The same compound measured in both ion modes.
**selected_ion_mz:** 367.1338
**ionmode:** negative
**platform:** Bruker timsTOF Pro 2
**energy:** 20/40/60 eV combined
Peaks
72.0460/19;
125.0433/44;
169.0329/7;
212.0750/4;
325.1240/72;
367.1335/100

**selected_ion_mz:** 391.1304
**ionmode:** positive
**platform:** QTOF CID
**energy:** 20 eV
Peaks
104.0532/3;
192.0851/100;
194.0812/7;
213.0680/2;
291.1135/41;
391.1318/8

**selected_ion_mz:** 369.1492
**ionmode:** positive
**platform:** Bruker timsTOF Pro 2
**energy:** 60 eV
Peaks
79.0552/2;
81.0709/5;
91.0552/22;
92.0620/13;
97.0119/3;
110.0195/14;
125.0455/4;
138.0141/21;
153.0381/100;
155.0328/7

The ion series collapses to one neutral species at 368.1411 from 367.1338 as [M-H]-; 368.1412 from 391.1304 as [M+Na]+; 368.1419 from 369.1492 as [M+H]+.
Formula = C17H24N2O5S
Fragments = from the [M+H]+ precursor, 155.0328 C7H7O4+; 153.0381 C8H9OS+; 138.0141 C7H6OS+; 110.0195 C6H6S+
Smiles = CCc1sc(C(=O)N2CCOC(CN(CC(=O)O)C(C)=O)C2)cc1C
